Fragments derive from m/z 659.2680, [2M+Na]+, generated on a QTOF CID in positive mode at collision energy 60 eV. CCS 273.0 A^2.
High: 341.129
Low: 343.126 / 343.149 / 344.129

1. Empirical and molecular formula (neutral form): C17H22N2O2S
2. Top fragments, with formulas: 341.129 C17H22N2NaO2S+
